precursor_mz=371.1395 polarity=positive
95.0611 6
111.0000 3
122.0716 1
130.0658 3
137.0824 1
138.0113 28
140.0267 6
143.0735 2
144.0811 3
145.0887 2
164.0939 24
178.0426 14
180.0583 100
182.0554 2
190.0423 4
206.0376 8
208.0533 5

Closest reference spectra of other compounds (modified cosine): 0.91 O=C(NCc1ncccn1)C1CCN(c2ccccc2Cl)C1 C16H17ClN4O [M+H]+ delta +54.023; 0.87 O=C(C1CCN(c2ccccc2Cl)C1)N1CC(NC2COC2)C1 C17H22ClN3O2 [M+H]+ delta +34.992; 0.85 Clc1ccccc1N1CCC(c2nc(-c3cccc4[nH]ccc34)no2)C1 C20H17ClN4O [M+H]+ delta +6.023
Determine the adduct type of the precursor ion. [M+H]+
Suggest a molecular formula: C18H19ClN6O
Which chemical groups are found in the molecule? aniline nitrogen; benzene ring; pyrrolidine; aryl chloride
What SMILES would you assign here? CN(C)c1cnc(-c2noc(C3CCN(c4ccccc4Cl)C3)n2)cn1
Which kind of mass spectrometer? Bruker timsTOF Pro 2
Collision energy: 40 eV
CCS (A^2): 188.3
